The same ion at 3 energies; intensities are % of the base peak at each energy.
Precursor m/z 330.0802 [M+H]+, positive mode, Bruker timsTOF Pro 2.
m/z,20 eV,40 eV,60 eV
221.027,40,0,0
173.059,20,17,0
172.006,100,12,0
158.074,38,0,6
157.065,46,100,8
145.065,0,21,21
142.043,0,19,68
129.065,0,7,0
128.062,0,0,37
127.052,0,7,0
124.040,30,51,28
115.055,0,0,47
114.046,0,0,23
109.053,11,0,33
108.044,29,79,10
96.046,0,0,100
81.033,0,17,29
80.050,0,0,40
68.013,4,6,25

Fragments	221.027 C11H9O3S+; 172.006 C6H6NO3S+; 157.065 C11H9O+; 145.065 C10H9O+; 142.043 C10H6O+; 128.062 C10H8+; 115.055 C9H7+; 114.046 C9H6+
Formula	C17H15NO4S
Smiles	COc1ccc2cc(S(=O)(=O)Nc3cccc(O)c3)ccc2c1
